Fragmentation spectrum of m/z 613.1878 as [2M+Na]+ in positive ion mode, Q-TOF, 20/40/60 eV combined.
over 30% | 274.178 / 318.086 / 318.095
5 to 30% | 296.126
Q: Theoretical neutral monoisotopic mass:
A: 295.0991
Q: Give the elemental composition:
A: C13H17N3O3S
Q: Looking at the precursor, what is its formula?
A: C26H34N6NaO6S2+
